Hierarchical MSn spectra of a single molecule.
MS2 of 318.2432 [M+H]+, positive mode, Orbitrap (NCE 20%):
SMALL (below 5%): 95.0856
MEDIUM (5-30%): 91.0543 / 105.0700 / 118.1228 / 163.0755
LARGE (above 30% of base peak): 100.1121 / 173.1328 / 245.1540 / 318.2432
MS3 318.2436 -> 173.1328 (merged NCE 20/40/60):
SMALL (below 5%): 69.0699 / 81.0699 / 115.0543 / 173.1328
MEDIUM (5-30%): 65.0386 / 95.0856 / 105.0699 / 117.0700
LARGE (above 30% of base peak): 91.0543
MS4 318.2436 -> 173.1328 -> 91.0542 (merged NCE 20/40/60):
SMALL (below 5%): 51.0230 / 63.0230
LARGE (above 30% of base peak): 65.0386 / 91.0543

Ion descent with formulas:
C20H32NO2+ -(C7H15NO2)-> C13H17+ -(C6H10)-> C7H7+
So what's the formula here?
C20H31NO2
Chemical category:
Benzene and substituted derivatives
What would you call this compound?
drofenine
Structure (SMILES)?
C(COC(=O)C(c1ccccc1)C1CCCCC1)N(CC)CC
